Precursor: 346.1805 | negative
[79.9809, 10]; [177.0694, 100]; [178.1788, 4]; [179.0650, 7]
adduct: [M-H]-
formula: C15H29N3O4S
fragments: 177.0694 C6H13N2O2S-; 79.9809 H2NO2S-
rdbe: 3
smiles: COC1(CNC(=O)N2CCC(CS(N)(=O)=O)CC2)CCCCC1
instrument: Bruker timsTOF Pro 2
collision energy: 20/40/60 eV combined
ccs: 202.9
